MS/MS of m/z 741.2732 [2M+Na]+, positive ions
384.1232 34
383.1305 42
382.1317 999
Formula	C17H21N5O2S
Precursor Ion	C34H42N10NaO4S2+
Instrument	Bruker timsTOF Pro 2
Collision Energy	20 eV
Ccs	256.9
